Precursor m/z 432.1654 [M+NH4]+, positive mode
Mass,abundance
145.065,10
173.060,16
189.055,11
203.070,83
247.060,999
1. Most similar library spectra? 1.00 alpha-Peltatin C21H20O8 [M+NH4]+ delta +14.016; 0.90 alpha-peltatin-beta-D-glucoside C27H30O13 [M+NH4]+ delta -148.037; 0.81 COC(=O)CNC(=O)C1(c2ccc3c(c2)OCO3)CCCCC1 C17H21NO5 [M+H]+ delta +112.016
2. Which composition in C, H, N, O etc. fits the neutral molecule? C22H22O8
3. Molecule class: Lignan lactones
4. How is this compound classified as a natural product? Shikimates and Phenylpropanoids; Lignans
5. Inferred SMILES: C12C(=O)OCC1Cc1c(cc3c(c1O)OCO3)C2c1cc(OC)c(OC)c(OC)c1
6. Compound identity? beta-Peltatin
7. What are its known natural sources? Podophyllum peltatum, Sinopodophyllum hexandrum, Linum flavum, Linum capitatum, among others
8. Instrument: Orbitrap ID-X
9. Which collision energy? NCE 20%
